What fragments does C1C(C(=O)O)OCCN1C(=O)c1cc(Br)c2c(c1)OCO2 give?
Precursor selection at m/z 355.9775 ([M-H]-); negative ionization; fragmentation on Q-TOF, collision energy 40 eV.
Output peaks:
# TALL, 30-100%
168.929; 78.919; 267.961
# MEDIUM, 5-30%
242.930; 285.973; 198.940
# SHORT, 0-5%
311.991; 355.978
